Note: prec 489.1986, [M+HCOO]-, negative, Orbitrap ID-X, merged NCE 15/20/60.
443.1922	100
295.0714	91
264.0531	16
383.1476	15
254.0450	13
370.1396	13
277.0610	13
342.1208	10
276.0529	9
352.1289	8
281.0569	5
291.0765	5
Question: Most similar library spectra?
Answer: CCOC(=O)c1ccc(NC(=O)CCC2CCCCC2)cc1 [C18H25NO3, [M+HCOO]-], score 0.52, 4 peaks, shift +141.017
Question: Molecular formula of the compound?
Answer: C22H28N4O6
Question: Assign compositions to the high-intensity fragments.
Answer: 443.1922 C22H27N4O6-; 295.0714 C16H11N2O4-; 254.0450 C14H8NO4-
Question: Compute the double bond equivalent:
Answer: 11
Question: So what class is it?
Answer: Anthraquinones
Question: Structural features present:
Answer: ketone; phenol; alcohol; secondary amine; aniline nitrogen; benzene ring
Question: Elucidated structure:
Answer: O=C1c2c(O)ccc(O)c2C(=O)c2c(NCCNCCO)ccc(NCCNCCO)c21
Question: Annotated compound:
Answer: mitoxantrone
